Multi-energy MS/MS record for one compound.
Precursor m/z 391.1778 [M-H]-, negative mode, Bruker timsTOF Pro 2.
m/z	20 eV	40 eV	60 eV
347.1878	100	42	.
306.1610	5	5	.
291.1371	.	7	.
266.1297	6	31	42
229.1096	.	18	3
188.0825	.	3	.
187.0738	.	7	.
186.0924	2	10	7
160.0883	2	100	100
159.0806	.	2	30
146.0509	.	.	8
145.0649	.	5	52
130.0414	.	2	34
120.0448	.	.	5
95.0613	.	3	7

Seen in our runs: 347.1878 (C21H23N4O-) tops the low-energy scan, 160.0883 (C9H10N3-) tops the high-energy scan.
Question: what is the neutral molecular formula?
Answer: C22H24N4O3
Question: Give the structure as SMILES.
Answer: Cc1cc(C)n2nc(C)c(C(=O)N3CCC(C(=O)O)(c4ccccc4)CC3)c2n1
